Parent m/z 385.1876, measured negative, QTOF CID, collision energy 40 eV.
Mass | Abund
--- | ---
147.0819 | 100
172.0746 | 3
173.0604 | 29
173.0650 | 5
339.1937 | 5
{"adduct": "[M+HCOO]-", "formula": "C19H24N4O2", "groups": "amide, benzene ring", "smiles": "Cn1c(CNC(=O)CC2CCOc3ccccc32)nnc1C1CCC1", "name": "N-[(5-cyclobutyl-4-methyl-4H-1,2,4-triazol-3-yl)methyl]-2-(3,4-dihydro-2H-1-benzopyran-4-yl)acetamide"}
